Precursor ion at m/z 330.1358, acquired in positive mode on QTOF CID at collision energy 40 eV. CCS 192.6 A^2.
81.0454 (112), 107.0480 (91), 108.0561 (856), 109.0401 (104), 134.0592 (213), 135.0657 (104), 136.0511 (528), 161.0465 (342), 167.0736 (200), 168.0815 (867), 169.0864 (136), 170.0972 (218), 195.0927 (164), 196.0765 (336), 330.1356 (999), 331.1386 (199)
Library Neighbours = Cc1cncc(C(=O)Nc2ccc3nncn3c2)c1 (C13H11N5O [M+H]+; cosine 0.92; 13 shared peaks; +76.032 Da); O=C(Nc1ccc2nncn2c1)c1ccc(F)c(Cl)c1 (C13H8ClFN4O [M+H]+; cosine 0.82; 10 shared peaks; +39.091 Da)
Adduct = [M+H]+
Candidate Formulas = C19H15N5O (+2.6 ppm), C10H22Cl2FN7 (-3.8 ppm), C11H19N7O3S (+4.6 ppm); 43 CHNOPSFCl formulas within 10 ppm
Formula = C19H15N5O
Fragments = 196.0765 C13H10NO+; 168.0815 C12H10N+; 161.0465 C7H5N4O+
Smiles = c1ncc(C(=O)Nc2ccc3nncn3c2)cc1-c1cccc(C)c1
